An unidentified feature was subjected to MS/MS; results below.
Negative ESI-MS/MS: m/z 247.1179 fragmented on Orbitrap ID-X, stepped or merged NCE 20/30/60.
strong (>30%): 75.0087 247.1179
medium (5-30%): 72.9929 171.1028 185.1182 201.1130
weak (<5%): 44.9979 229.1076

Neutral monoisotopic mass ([M-H]-): 247.1179 + 1.0073 = 248.1252 Da
Formula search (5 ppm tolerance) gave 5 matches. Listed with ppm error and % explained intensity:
C12H21FO2S +2.2 ppm, 4%
C11H20O6 -3.3 ppm, 100%
C7H16F4N4O -3.4 ppm, 1%
m/z 75.0087 cannot arise from C12H21FO2S, but from C11H20O6 it is readily C2H3O3-.
Assigned: C11H20O6; ppm error -3.3; rings + double bonds 2.
Diagnostic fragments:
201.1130 C10H17O4-, loss of formic acid (or H2O + CO) (CH2O2)
185.1182 C10H17O3-, loss of CH2O3
171.1028 C9H15O3-, loss of C2H4O3
75.0087 C2H3O3-, loss of C9H16O3
72.9929 C2HO3-, loss of C9H18O3
44.9979 CHO2-, loss of C10H18O4
Substructure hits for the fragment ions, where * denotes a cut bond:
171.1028 *C(O)CCCCCCCC(=O)O
75.0087 *C(O)C(=O)O
72.9929 *C(O)C(=O)O
Answer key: 2,3-Dihydroxyundecanedioic acid (C11H20O6); SMILES OC(=O)C(O)C(O)CCCCCCCC(=O)O
What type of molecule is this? Hydroxy acids and derivatives
